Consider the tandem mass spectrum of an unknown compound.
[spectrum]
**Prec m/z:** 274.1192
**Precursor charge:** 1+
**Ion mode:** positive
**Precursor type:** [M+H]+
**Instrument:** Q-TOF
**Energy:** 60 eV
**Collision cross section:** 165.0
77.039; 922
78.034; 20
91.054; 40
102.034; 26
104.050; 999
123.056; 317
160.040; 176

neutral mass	273.1113
diagnostic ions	77.039 = phenyl
formula	C14H15N3O3
rdbe	9
smiles	Cc1ccc(NC(=O)c2cc(C)nn2C)c(C(=O)O)c1
